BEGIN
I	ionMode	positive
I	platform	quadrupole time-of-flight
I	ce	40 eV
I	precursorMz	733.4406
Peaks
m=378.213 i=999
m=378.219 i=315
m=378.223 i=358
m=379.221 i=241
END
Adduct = [2M+Na]+
Neutral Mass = 355.2260
Formula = C21H29N3O2
